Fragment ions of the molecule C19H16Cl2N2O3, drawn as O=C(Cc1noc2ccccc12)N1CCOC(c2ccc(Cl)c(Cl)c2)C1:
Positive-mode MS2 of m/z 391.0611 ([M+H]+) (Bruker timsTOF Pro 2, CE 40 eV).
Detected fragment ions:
msms = [(132.045, 1.00), (159.056, 0.20), (160.042, 0.33), (162.024, 0.14), (164.027, 0.30), (179.050, 0.32), (214.019, 0.43), (232.030, 0.90)]
